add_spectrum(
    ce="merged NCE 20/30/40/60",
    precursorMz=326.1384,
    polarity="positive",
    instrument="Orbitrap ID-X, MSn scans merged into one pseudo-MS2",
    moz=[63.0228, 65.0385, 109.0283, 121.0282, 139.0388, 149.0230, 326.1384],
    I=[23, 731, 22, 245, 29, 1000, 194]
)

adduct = [M+H]+
formula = C19H19NO4
fragments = 149.0230 C8H5O3+; 121.0282 C7H5O2+; 65.0385 C5H5+
smiles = CN(CC1Cc2ccccc2CO1)C(=O)c1ccc2c(c1)OCO2
